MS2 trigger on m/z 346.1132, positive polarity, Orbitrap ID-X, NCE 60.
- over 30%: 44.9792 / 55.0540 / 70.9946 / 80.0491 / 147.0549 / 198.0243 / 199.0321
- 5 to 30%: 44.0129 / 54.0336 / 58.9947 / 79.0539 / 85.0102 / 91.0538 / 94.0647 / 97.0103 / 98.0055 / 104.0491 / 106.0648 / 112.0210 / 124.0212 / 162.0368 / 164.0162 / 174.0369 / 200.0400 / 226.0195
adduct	[M+H]+
formula	C16H16FN5OS
smiles	NC(=O)c1cccc(-c2nc(-c3cn(CCCCF)nn3)cs2)c1
